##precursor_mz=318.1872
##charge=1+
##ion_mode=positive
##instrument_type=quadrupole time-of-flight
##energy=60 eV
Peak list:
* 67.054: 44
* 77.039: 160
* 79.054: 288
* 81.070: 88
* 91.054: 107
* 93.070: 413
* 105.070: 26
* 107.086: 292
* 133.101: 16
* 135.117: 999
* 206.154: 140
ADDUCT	[M+H]+
FORMULA	C19H24FNO2
SMILES	C1C2CC3CC(C2)CC1(C(=O)NCCOc1ccccc1F)C3
NAME	N-[2-(2-fluorophenoxy)ethyl]adamantane-1-carboxamide
